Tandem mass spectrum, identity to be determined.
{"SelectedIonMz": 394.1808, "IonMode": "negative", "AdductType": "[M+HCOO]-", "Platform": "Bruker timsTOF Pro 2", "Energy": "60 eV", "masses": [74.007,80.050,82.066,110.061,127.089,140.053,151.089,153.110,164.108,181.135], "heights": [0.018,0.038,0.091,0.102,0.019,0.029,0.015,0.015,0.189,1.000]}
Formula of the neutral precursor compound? C18H27N3O2S. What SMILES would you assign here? Cc1nc(CCCC(=O)NC2(C(=O)NCC3CC3)CCCC2)cs1. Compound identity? N-(cyclopropylmethyl)-1-[4-(2-methyl-1,3-thiazol-4-yl)butanamido]cyclopentane-1-carboxamide.
